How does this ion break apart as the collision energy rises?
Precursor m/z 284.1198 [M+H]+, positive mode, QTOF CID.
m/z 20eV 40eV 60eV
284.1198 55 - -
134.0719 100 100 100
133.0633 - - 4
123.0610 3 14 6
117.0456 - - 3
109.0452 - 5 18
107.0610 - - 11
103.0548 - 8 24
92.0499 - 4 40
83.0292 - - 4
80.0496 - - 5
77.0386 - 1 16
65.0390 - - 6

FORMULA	C16H14FN3O
SMILES	c1ccc2nc(NC(=O)CCc3ccccc3F)[nH]c2c1
